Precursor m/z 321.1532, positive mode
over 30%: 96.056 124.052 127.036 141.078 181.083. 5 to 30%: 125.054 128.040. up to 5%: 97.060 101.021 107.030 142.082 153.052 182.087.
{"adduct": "[M+H]+", "formula": "C16H18F2N4O", "groups": "amide; benzene ring; aryl fluoride", "smiles": "O=C(CCc1nnc[nH]1)NC1(c2ccc(F)cc2F)CCCC1", "instrument": "Bruker timsTOF Pro 2", "collision_energy": "stepped 20/40/60 eV", "ccs": "174.9"}
